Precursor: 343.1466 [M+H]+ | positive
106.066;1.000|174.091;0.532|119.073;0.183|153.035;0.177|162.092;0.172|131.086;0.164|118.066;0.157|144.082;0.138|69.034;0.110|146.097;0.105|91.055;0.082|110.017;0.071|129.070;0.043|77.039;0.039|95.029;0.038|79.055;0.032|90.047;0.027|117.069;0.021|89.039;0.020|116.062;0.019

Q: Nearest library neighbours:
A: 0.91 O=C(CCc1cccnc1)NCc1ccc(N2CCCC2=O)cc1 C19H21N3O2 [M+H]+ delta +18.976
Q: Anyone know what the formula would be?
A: C19H19FN2O3
Q: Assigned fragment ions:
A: 174.091 C11H12NO+; 153.035 C8H6FO2+; 119.073 C8H9N+
Q: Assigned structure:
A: COc1ccc(C(=O)NCc2ccc(N3CCCC3=O)cc2)c(F)c1
Q: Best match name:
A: 2-fluoro-4-methoxy-N-{[4-(2-oxopyrrolidin-1-yl)phenyl]methyl}benzamide
Q: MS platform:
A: Bruker timsTOF Pro 2
Q: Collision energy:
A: 60 eV
